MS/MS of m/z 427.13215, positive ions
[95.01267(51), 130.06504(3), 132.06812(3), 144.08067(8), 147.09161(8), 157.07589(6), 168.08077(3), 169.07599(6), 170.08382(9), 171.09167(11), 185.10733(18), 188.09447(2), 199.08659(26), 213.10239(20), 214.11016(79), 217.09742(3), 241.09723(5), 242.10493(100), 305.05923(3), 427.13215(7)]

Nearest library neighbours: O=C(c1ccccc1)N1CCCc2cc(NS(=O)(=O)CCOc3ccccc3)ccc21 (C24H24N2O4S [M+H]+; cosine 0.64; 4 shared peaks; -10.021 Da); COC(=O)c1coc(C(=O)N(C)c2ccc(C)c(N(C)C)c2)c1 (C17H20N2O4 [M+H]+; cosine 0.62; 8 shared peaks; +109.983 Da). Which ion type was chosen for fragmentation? [M+H]+. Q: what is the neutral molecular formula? C22H22N2O5S. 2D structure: COc1ccc(C)cc1S(=O)(=O)Nc1ccc2c(c1)N(C(=O)c1ccco1)CCC2. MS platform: Orbitrap ID-X, MSn scans merged into one pseudo-MS2. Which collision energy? NCE 20/30/40/60 merged.
